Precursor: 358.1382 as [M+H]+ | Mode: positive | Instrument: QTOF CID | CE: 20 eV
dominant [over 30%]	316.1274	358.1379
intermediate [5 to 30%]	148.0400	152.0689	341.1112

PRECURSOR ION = C16H19F3N3O3+
FRAGMENTS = 341.1112 C16H16F3N2O3+; 316.1274 C14H17F3N3O2+; 152.0689 C6H9F3N+
NEUTRAL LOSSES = H3N (ammonia) to 341.1112, C2H2O (ketene) to 316.1274
FORMULA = C16H18F3N3O3
GROUPS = amide; benzene ring; piperidine; trifluoromethyl
NAME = N1-[1-acetyl-6-(trifluoromethyl)piperidin-3-yl]benzene-1,3-dicarboxamide
SMILES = CC(=O)N1CC(NC(=O)c2cccc(C(N)=O)c2)CCC1C(F)(F)F
